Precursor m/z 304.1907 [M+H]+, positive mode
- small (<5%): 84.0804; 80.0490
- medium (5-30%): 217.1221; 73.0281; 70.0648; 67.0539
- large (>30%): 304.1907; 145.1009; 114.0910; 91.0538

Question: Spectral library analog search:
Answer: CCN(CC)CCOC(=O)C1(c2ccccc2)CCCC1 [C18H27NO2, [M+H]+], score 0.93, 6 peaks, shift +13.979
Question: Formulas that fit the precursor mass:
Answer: C18H25NO3 (-0.1 ppm), C16H27F2NS (+0.6 ppm), C13H25F4NO2 (+4.2 ppm); 8 CHNOPSFCl formulas within 5 ppm
Question: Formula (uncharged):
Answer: C18H25NO3
Question: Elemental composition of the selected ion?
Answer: C18H26NO3+
Question: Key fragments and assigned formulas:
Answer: 145.1009 C11H13+; 114.0910 C6H12NO+; 91.0538 C7H7+
Question: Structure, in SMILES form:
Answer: C1CCC(C(=O)OCCN2CCOCC2)(c2ccccc2)C1
Question: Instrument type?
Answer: Orbitrap ID-X
Question: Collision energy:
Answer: stepped or merged NCE 20/30/60
